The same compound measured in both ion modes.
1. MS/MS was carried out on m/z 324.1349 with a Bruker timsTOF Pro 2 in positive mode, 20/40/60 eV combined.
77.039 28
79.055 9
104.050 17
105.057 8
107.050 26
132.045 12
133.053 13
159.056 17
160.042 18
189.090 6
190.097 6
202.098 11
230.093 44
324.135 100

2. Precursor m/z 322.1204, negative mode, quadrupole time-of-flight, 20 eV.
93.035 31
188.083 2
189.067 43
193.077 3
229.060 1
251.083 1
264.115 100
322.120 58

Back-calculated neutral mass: 323.1276 from 324.1349 as [M+H]+, 323.1277 from 322.1204 as [M-H]-.
FORMULA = C18H17N3O3
FRAGMENTS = from the [M+H]+ precursor, 230.093 C12H12N3O2+, 159.056 C9H7N2O+, 107.050 C7H7O+, 104.050 C7H6N+, 77.039 C6H5+
SMILES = CCc1nnc(-c2cccc(NC(=O)COc3ccccc3)c2)o1
